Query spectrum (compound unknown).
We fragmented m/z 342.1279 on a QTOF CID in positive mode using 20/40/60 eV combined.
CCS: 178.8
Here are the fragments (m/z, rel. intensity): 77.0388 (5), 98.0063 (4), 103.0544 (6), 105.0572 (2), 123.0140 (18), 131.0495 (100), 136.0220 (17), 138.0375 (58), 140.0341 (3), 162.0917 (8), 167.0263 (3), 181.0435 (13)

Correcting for [M+H]+, the parent compound comes out at 342.1279 - 1.0073 = 341.1206 Da.
66 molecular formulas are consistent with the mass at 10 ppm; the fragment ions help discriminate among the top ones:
C15H20FN3O3S -0.9 ppm, 97%
C9H21FN7O2PS +2.1 ppm, 99%
C18H19N3O2S +2.4 ppm, 97%
Candidate C18H19N3O2S preferred (+2.4 ppm, RDBE 11); candidates such as C9H21FN7O2PS achieve the same coverage only with more heteroatom kinds.
The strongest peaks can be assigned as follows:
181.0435 C8H9N2OS+, loss of C10H11NO
162.0917 C10H12NO+, loss of C8H8N2OS
138.0375 C7H8NS+, loss of C11H12N2O2
136.0220 C7H6NS+, loss of C11H14N2O2
131.0495 C9H7O+, loss of C9H13N3OS
123.0140 C6H5NS+, loss of C12H15N2O2
103.0544 C8H7+, loss of C10H13N3O2S
Give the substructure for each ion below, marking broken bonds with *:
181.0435 *C(=O)NC(c1nccs1)C1CC1
162.0917 *N(C)Cc1cc2ccccc2o1
138.0375 *C(c1nccs1)C1CC1
136.0220 *C(c1nccs1)C1CC1
Formula C18H19N3O2S - structure c12ccccc1oc(CN(C)C(=O)NC(c1nccs1)C1CC1)c2.
